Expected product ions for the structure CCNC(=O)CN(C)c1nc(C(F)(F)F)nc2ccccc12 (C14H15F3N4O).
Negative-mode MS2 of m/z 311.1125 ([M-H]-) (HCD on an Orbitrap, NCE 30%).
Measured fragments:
215.043  0.06 | 220.068  0.10 C11H8F2N3- | 225.051  0.48 | 240.075  1.00 C11H9F3N3-
